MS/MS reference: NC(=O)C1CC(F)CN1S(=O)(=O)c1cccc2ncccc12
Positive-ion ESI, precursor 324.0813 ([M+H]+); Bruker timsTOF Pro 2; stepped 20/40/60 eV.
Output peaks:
+++ [> 30 %]: 129.058 [C9H7N+], 324.082 [C14H15FN3O3S+]
++ [5–30 %]: 102.047, 128.050, 146.061
+ [≤ 5 %]: 194.028 [C9H8NO2S+]
CCS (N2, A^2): 167.8
